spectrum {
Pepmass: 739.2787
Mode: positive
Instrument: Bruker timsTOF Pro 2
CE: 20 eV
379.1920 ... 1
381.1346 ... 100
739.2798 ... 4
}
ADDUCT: [2M+Na]+
FORMULA: C18H19FN4O3
